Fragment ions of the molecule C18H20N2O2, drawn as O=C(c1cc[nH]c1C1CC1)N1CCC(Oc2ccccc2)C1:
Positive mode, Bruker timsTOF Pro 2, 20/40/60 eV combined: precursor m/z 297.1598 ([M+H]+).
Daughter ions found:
m/z: 77.0386; 79.0543; 80.0493; 91.0544; 105.0577; 106.0655; 107.0493; 108.0457; 108.0801; 117.0452; 119.0498; 134.0607; 136.0757; 147.0560; 147.0812; 162.0558; 173.0605; 189.1030; 190.0870; 297.1606
norm. int.: 23; 27; 4; 25; 4; 64; 7; 6; 3; 4; 25; 100; 13; 3; 7; 12; 4; 3; 14; 75
label: C6H5+; C6H7+; C5H6N+; C7H7+; C7H7N+; C7H8N+; C7H7O+; C6H6NO+; C7H10N+; C7H5N2+; C8H7O+; C8H8NO+; C8H10NO+; C8H7N2O+; C10H11O+; C9H8NO2+; C11H9O2+; C11H13N2O+; C11H12NO2+; C18H21N2O2+
